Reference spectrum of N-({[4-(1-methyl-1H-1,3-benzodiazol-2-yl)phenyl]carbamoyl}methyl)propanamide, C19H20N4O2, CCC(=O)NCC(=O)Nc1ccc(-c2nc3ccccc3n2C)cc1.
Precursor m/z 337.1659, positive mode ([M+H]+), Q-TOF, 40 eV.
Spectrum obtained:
> (337.1657 7%) = C19H21N4O2+
> (291.1609 6%) = C18H19N4+
> (281.1399 42%) = C16H17N4O+
> (280.1446 11%)
> (264.1138 4%) = C16H14N3O+
> (263.1332 3%)
> (262.1344 7%)
> (250.0973 13%) = C15H12N3O+
> (236.1189 53%) = C15H14N3+
> (234.1028 5%) = C15H12N3+
> (225.1175 23%)
> (224.1189 100%) = C14H14N3+
> (223.1103 5%)
> (209.0967 4%)
> (208.0991 4%) = C14H12N2+
> (207.0918 4%) = C14H11N2+
> (86.0601 3%) = C4H8NO+
Collision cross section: 189.0
